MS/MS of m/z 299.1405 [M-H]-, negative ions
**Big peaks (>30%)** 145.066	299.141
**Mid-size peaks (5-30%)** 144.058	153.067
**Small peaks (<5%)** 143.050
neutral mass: 300.1474
formula: C17H20N2O3
fragments: 153.067 C7H9N2O2-; 145.066 C10H9O-; 144.058 C10H8O-; 143.050 C10H7O-
smiles: Cc1cc2occ(C(=O)NCC3CCCC(=O)N3)c2cc1C
instrument: Bruker timsTOF Pro 2
collision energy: 20/40/60 eV combined
ccs: 179.5
